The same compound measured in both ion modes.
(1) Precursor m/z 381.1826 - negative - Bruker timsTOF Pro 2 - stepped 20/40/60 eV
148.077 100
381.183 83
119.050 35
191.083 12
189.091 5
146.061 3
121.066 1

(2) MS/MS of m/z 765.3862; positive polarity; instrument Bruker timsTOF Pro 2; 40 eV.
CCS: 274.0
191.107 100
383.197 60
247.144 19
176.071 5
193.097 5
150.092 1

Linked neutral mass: 382.1899 from 381.1826 as [M-H]-, 382.1895 from 765.3862 as [2M+H]+
1. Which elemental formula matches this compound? C22H26N2O4
2. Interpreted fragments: from the [2M+H]+ precursor, 383.197 C22H27N2O4+, 247.144 C14H19N2O2+, 193.097 C10H13N2O2+, 191.107 C12H15O2+, 176.071 C10H10NO2+
3. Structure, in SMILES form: c1c(C(NC(=O)N2CCc3ccc(O)cc3C2)C(C)C)ccc2c1OCCO2
4. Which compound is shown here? N-[1-(2,3-dihydro-1,4-benzodioxin-6-yl)-2-methylpropyl]-7-hydroxy-1,2,3,4-tetrahydroisoquinoline-2-carboxamide
